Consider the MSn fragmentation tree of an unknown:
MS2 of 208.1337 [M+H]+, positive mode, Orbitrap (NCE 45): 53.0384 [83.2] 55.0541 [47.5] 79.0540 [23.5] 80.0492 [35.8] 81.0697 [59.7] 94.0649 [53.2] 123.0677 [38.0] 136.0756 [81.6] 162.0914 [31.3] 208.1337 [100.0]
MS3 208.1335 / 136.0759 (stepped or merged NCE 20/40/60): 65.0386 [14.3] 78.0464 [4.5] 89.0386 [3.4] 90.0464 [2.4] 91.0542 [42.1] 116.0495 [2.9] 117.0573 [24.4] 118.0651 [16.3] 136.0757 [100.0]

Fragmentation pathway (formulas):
C12H18NO2+, minus C4H8O gives C8H10NO+
State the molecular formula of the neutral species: C12H17NO2
Annotation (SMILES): Cc1cc(C2CCCCC2)n(O)c(=O)c1
Annotated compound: Ciclopirox
